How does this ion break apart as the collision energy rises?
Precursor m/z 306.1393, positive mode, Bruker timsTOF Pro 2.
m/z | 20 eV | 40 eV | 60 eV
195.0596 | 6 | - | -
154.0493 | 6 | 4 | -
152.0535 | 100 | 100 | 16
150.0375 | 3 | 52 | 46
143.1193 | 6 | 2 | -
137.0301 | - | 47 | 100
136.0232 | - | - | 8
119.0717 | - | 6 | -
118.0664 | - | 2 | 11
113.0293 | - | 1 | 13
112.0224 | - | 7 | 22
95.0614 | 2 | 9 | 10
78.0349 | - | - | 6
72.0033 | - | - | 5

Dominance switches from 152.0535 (C8H10NS+) to 137.0301 (C7H7NS+) across the collision energy range.
{"adduct": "[M+H]+", "fragments": "152.0535 C8H10NS+; 150.0375 C8H8NS+; 137.0301 C7H7NS+; 113.0293 C5H7NS+; 112.0224 C5H6NS+", "formula": "C14H19N5OS", "smiles": "Cc1csc(C(NC(=O)NCc2ccnn2C)C2CC2)n1"}
